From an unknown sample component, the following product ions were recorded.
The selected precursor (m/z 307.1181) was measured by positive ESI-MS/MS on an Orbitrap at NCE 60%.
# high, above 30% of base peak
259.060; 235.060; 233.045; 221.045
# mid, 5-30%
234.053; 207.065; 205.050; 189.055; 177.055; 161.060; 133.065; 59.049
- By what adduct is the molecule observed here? [M+H]+
- exact_mass_neutral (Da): 306.1103
- Major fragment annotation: 259.060 C14H11O5+; 235.060 C12H11O5+; 233.045 C12H9O5+; 221.045 C11H9O5+; 205.050 C11H9O4+; 177.055 C10H9O3+; 161.060 C10H9O2+; 59.049 C3H7O+
- Predicted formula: C16H18O6
- RDBE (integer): 8
- Class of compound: 1-benzopyrans
- NP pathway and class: Polyketides > Chromanes
- Groups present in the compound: alcohol; methoxy; benzene ring
- What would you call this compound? Cimifugin
- Proposed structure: COc1c2c(cc3oc(CO)cc(=O)c13)OC(C(C)(C)O)C2
- Organisms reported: Saposhnikovia divaricata, Ostericum grosseserratum, Actaea elata and 5 more
